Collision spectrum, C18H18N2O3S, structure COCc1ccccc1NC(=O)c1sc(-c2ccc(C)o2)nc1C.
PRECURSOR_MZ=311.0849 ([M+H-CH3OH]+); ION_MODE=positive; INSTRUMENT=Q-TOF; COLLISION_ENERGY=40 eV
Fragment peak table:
208.032 (9), 207.035 (3, C10H9NO2S+), 206.027 (81, C10H8NO2S+), 179.027 (5, C8H7N2OS+), 178.033 (57, C9H8NOS+), 144.081 (4), 137.029 (6, C7H7NS+), 137.006 (22), 132.045 (100, C8H6NO+), 104.051 (13, C7H6N+), 77.041 (4), 67.055 (4)
